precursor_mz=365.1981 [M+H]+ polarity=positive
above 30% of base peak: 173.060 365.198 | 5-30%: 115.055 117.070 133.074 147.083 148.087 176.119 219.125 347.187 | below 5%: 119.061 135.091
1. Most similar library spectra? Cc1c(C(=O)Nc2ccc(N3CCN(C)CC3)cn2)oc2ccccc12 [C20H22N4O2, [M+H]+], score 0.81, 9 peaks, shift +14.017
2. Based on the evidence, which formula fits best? C21H24N4O2
3. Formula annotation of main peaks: 347.187 C21H23N4O+; 219.125 C11H15N4O+; 176.119 C10H14N3+; 173.060 C11H9O2+; 148.087 C8H10N3+; 147.083 C10H11O+; 117.070 C9H9+; 115.055 C9H7+
4. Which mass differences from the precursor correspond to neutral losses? H2O (water) to 347.187
5. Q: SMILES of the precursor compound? Cc1c(C(=O)Nc2ccc(N3CCN(C)CC3)cn2)oc2c(C)cccc12
6. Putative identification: 3,7-dimethyl-N-[5-(4-methylpiperazin-1-yl)pyridin-2-yl]-1-benzofuran-2-carboxamide
7. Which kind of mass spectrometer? Bruker timsTOF Pro 2
8. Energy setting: stepped 20/40/60 eV
9. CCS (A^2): 196.6
